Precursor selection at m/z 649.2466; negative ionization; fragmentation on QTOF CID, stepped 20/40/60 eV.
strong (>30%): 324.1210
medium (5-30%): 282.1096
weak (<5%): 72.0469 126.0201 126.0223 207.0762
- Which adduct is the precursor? [2M-H]-
- What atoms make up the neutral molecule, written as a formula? C14H19N3O6
- Annotated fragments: 324.1210 C14H18N3O6-; 282.1096 C12H16N3O5-
- Deduced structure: CC(=O)N(CC(=O)O)CC1CN(C(=O)c2cc(C)no2)CCO1
